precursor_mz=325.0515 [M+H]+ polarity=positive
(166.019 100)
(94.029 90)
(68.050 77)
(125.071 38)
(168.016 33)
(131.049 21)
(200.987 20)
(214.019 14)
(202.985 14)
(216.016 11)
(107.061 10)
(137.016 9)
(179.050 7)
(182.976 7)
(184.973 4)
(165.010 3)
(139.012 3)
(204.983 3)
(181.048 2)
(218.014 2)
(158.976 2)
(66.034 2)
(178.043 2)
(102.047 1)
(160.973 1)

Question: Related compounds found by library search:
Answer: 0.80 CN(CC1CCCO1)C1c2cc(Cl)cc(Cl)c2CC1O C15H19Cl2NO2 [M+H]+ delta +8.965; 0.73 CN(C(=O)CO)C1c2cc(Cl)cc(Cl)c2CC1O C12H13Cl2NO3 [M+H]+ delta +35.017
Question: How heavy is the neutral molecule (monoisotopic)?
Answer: 324.0432
Question: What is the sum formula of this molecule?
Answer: C15H14Cl2N2O2
Question: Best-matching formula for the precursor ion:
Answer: C15H15Cl2N2O2+
Question: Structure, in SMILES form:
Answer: CN(C(=O)c1cc[nH]c1)C1c2cc(Cl)cc(Cl)c2CC1O
Question: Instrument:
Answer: Bruker timsTOF Pro 2
Question: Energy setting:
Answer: 40 eV
Question: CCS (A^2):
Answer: 173.0
